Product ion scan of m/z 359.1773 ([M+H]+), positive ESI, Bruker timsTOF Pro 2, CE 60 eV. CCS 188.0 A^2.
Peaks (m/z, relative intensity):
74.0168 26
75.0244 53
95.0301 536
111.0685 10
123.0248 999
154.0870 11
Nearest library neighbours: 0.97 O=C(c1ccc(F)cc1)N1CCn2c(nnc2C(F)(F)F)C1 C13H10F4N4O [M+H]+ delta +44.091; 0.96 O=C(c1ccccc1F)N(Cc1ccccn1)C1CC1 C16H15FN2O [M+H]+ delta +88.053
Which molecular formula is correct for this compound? C20H23FN2O3
Putative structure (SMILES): COc1cc(NC2CCCN(C(=O)c3ccc(F)cc3)C2)cc(OC)c1
Proposed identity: N-(3,5-dimethoxyphenyl)-1-(4-fluorobenzoyl)piperidin-3-amine
